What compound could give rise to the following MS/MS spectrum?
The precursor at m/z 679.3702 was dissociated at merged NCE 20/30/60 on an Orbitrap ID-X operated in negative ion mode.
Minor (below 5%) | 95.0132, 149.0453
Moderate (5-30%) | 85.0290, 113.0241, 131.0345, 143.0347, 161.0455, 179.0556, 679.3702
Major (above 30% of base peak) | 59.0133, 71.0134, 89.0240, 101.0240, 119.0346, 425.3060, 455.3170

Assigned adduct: [M-H]-. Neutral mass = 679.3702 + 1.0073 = 680.3775 Da.
Within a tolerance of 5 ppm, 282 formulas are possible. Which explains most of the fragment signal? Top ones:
C33H56F3N2O7P -0.4 ppm, 100%
C36H56O12 +0.4 ppm, 100%
C29H56N6O10S -0.6 ppm, 100%
Parsimony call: C36H56O12 (+0.4 ppm, RDBE 9) beats C29H56N6O10S, which covers the fragments equally but needs more heteroatom kinds.
Main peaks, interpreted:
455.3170 C29H43O4-, loss of C7H12O8
425.3060 C28H41O3-, loss of C8H14O9
179.0556 C6H11O6-, loss of C30H44O6
119.0346 C4H7O4-, loss of C32H48O8
113.0241 C5H5O3-, loss of C31H50O9; hexuronic-acid or hexose ring fragment
101.0240 C4H5O3-, loss of C32H50O9
89.0240 C3H5O3-, loss of C33H50O9
71.0134 C3H3O2-, loss of C33H52O10
59.0133 C2H3O2-, loss of C34H52O10; acetate or sugar cross-ring ion
For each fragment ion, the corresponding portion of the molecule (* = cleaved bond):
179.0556 *OC1OC(CO)C(O)C(O)C1O
119.0346 *OC(CO)C(O)C(*)O
71.0134 *C(*)(C)C(=O)O
NPClassifier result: Terpenoids; Triterpenoids; Oleanane triterpenoids
Producer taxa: Polygala tenuifolia, Polygala japonica, Polygala sibirica and others
The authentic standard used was Tenuifolin, C36H56O12, SMILES OC(=O)C12CCC(C)(C)CC1C1=CCC3C4(C)CC(O)C(OC5OC(CO)C(O)C(O)C5O)C(C)(C(=O)O)C4CCC3(C)C1(CO)CC2.
